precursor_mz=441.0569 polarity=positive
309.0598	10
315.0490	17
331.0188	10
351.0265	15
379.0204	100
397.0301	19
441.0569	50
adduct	[M+H]+
formula	C18H12ClF3N4O4
fragments	397.0301 C16H9ClF3N4O3+, 379.0204 C16H7ClF3N4O2+, 351.0265 C15H7ClF3N4O+, 331.0188 C15H6ClF2N4O+, 315.0490 C15H6F3N4O+
name	Delafloxacin
smiles	Nc1nc(-n2cc(C(=O)O)c(=O)c3cc(F)c(N4CC(O)C4)c(Cl)c32)c(F)cc1F
instrument	Orbitrap ID-X
collision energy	NCE 45
